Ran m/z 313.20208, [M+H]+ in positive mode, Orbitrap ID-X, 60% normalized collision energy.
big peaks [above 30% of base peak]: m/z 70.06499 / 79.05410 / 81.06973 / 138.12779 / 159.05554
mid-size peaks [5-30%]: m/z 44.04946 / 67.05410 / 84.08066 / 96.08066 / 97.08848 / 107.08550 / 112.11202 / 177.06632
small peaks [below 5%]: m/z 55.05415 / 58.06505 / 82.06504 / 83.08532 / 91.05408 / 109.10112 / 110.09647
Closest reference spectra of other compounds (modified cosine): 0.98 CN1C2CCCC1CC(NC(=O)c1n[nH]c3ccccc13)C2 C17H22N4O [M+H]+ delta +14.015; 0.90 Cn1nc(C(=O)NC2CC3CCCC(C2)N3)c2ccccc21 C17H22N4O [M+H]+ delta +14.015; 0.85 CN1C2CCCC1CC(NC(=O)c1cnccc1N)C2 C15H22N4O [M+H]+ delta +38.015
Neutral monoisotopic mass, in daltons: 312.1950
Elemental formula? C18H24N4O
Formula, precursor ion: C18H25N4O+
What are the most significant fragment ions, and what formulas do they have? 159.05554 C9H7N2O+; 138.12779 C9H16N+; 112.11202 C7H14N+; 97.08848 C6H11N+; 96.08066 C6H10N+; 81.06973 C6H9+; 79.05410 C6H7+; 70.06499 C4H8N+
Which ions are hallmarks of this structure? 84.08066 = tetrahydropyridinium (piperidine type)
Class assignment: Organoheterocyclic compounds > Benzopyrazoles > Indazoles
Can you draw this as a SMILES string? CN1C2CCCC1CC(NC(=O)c1nn(C)c3ccccc13)C2
